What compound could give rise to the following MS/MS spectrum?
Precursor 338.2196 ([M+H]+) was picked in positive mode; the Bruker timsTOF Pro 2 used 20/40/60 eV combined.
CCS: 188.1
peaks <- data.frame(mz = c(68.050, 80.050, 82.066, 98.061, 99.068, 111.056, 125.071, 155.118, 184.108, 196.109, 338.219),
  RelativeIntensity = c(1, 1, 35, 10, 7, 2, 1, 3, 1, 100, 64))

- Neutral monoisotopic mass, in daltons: 337.2114
- Exercise: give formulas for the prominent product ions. 196.109 C9H14N3O2+; 155.118 C8H15N2O+; 98.061 C5H8NO+; 82.066 C5H8N+
- Deduce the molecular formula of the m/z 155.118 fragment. C8H15N2O+
- Precursor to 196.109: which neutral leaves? C7H14N2O
- So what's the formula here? C16H27N5O3
- Structure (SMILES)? CN1CCN(C(=O)CCN2CC(O)C(Oc3cnn(C)c3)C2)CC1
